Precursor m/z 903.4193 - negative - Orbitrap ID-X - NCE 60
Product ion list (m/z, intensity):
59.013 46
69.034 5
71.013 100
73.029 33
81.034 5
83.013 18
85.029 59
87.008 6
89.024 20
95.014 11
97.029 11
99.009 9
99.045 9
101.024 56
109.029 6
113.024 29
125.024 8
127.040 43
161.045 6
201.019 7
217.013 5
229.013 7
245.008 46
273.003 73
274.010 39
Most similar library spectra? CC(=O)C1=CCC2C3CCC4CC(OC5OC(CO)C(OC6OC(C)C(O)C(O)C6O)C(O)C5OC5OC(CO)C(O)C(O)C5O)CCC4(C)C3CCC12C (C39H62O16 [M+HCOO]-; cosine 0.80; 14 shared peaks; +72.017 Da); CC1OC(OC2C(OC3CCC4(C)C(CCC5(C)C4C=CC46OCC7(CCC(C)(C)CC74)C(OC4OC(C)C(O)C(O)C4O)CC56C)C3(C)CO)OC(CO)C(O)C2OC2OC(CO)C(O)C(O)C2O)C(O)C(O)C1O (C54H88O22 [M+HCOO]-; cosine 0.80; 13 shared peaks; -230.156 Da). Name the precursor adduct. [M+HCOO]-. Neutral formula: C42H66O18. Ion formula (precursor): C43H67O20-. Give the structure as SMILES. COC1CC(OC2CCC3(C)C(CCC4C3CCC3(C)C(C5=CC(=O)OC5)C(O)CC43O)C2)OC(C)C1OC1OC(COC2OC(CO)C(O)C(O)C2O)C(O)C(O)C1O.
